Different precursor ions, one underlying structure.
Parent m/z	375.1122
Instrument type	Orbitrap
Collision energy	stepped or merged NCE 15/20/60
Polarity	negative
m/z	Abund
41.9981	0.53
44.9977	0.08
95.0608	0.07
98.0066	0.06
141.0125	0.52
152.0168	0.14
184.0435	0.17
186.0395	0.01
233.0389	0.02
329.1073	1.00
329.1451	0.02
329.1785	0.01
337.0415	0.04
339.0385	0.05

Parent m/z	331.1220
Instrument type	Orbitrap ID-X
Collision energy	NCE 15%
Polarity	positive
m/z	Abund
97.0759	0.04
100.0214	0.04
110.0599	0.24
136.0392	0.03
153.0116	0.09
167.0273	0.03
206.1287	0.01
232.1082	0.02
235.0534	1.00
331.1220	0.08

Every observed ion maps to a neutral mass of 330.1140 from 375.1122 as [M+HCOO]-, 330.1147 from 331.1220 as [M+H]+.
- Molecular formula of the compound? C16H18N4O2S
- Fragmentation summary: from the [M+H]+ precursor, 235.0534 C11H11N2O2S+; 153.0116 C6H5N2OS+; 110.0599 C6H8NO+; 100.0214 C4H6NS+; 97.0759 C5H9N2+
- In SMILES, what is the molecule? Cc1cc(C)n(C(CNC(=O)Nc2cccs2)c2ccco2)n1
